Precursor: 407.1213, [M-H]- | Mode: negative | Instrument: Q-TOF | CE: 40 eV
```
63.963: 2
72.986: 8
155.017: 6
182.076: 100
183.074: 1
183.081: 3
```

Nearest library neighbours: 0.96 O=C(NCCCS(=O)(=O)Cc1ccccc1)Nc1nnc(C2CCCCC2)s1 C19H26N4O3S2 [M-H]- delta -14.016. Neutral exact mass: 408.1290. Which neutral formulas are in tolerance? C21H20F4N2S (+0.6 ppm), C16H28Cl2F2O5 (+1.0 ppm), C18H24N4O3S2 (-1.0 ppm), C10H20F4N8O3S (-7.2 ppm); 196 CHNOPSFCl formulas within 10 ppm. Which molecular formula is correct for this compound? C18H24N4O3S2. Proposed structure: O=C(NCCS(=O)(=O)Cc1ccccc1)Nc1nnc(C2CCCCC2)s1.
